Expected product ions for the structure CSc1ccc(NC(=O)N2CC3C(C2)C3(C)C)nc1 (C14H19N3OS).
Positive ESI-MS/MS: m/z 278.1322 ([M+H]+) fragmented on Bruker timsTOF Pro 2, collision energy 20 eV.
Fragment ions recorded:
|Product m/z|RelativeIntensity|
|-----|-----|
|278.133|84|
|196.055|78|
|184.055|13|
|167.028|100|
|141.049|3|
|112.113|7|
|95.086|2|
Collision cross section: 168.0
